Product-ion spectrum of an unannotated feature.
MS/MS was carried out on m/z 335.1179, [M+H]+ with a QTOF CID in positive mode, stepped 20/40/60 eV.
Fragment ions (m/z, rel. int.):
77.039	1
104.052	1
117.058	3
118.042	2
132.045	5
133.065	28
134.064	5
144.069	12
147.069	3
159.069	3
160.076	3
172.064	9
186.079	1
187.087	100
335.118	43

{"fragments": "187.087 C11H11N2O+; 172.064 C10H8N2O+; 144.069 C9H8N2+", "formula": "C15H18N4O3S", "rdbe": "9", "name": "3-cyano-N-{[4-(4-methoxyphenyl)-1H-imidazol-2-yl]methyl}propane-1-sulfonamide", "smiles": "COc1ccc(-c2c[nH]c(CNS(=O)(=O)CCCC#N)n2)cc1"}
